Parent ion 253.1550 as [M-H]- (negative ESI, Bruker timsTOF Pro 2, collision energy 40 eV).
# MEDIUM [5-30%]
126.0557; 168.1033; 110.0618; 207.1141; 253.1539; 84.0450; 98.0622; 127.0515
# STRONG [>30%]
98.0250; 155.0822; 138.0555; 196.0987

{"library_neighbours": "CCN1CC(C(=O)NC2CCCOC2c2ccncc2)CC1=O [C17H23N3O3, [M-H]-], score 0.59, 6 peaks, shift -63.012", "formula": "C13H22N2O3", "rdbe": "4", "groups": "amide; lactam", "smiles": "CC1(NC(=O)C2CC(=O)N(CC)C2)CCOC1C"}
